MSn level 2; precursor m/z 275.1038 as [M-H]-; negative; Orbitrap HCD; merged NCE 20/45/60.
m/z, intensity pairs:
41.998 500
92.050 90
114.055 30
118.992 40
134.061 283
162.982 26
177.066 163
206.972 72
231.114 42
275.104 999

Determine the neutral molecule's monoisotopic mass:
276.1110
Molecular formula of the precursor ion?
C14H15N2O4-
Annotate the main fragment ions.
231.114 C13H15N2O2-, 177.066 C9H9N2O2-, 134.061 C8H8NO-, 114.055 C5H8NO2-, 92.050 C6H6N-, 41.998 CNO-
m/z 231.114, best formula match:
C13H15N2O2-
Which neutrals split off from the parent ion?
CO2 (carbon dioxide) to 231.114
Which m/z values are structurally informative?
41.998 = cyanate
What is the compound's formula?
C14H16N2O4
Total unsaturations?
8
What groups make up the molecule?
carboxylic acid, amide, benzene ring
Structure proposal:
CC(=O)Nc1ccc(C(=O)NCC2(C(=O)O)CC2)cc1
